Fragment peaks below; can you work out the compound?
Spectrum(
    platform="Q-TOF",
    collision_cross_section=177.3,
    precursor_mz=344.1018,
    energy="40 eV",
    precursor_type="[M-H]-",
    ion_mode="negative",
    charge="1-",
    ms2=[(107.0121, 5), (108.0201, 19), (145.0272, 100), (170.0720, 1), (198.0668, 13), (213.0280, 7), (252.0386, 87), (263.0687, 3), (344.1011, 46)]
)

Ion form [M-H]-; neutral M computed as 344.1018 + 1.0073 = 345.1091.
formula_candidates=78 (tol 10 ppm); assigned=C18H14F3N3O; error=+0.5 ppm; rdbe=12
Product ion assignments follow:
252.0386 C11H5F3N3O-, loss of toluene (C7H8)
198.0668 C11H8N3O-, loss of C7H5F3
145.0272 C7H4F3-, loss of C11H9N3O
108.0201 C4H2N3O-, loss of C14H11F3
Bond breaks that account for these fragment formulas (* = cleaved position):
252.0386 *n1nccc1NC(=O)c1cccc(C(F)(F)F)c1
198.0668 *C(=O)Nc1ccnn1Cc1ccccc1
145.0272 *c1cccc(C(F)(F)F)c1
108.0201 *C(=O)Nc1ccnn1*
Confirmed: O=C(Nc1ccnn1Cc1ccccc1)c1cccc(C(F)(F)F)c1 (C18H14F3N3O).
